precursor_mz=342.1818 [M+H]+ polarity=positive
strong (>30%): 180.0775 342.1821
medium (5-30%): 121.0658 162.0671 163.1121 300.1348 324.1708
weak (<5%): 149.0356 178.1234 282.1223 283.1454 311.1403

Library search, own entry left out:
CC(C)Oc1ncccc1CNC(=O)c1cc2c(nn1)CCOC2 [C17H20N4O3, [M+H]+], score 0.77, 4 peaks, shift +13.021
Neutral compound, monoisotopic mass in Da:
341.1739
Chemical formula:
C19H23N3O3
Identify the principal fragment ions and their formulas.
324.1708 C19H22N3O2+; 300.1348 C16H18N3O3+; 180.0775 C8H10N3O2+; 163.1121 C11H15O+; 162.0671 C8H8N3O+; 149.0356 C7H5N2O2+; 121.0658 C8H9O+
Please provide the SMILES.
C(C)(C)Oc1ccc(C(C)NC(=O)c2ccc(C(=O)NC)nc2)cc1
Instrument:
Bruker timsTOF Pro 2
Collision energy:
20 eV
CCS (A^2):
197.2
